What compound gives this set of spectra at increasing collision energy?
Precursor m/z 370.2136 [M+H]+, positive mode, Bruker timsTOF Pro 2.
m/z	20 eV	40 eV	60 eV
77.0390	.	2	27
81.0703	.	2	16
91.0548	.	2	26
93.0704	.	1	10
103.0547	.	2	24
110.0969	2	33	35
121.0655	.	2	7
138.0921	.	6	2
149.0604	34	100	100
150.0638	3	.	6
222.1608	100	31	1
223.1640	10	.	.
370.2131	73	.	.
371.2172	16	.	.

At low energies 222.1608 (C12H20N3O+) dominates the spectrum; 149.0604 (C9H9O2+) does so at high energies.
What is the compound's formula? C21H27N3O3
Suggested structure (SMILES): CCc1ccc(O)c(C(=O)N2CC3CCCC3(c3nc(C(C)C)no3)C2)c1
